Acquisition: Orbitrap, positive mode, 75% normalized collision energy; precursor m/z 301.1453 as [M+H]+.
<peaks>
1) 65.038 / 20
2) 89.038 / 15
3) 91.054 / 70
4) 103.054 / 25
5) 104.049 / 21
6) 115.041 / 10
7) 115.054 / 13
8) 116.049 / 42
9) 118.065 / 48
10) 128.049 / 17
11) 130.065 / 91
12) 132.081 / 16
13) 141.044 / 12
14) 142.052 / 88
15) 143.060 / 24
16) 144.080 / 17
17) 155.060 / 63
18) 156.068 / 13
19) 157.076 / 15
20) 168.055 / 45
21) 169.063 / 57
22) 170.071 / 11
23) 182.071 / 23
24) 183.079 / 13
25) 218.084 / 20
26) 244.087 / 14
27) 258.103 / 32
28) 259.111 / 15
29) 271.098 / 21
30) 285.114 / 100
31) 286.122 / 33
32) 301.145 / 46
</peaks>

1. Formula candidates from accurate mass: C12H22F2O6 (-1.4 ppm), C19H16N4 (+1.8 ppm), C8H19ClF2N8 (-3.0 ppm), C13H26F2OS2 (-4.3 ppm), C18H21ClN2 (-4.3 ppm); 17 CHNOPSFCl formulas within 5 ppm
2. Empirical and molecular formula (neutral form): C19H16N4
3. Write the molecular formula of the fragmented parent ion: C19H17N4+
4. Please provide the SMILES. Cc1ccc(-n2c(C)nc3ncnc(-c4ccccc4)c32)cc1
